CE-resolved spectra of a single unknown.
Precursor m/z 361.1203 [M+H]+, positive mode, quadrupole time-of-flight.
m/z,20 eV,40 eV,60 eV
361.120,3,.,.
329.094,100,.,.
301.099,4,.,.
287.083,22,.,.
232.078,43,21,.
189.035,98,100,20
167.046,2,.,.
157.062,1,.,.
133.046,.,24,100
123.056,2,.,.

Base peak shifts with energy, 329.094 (C17H14FN2O4+) first, then 133.046 (C9H6F+) at the top of the ramp.
formula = C18H17FN2O5
smiles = COC(=O)CC1C(=O)NCCN1C(=O)c1ccc(-c2ccc(F)cc2)o1
